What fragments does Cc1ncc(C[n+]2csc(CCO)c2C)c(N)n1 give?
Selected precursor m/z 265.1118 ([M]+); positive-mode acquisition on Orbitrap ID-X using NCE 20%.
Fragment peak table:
Mz:122.0712; rel:1.000
Mz:144.0478; rel:0.258
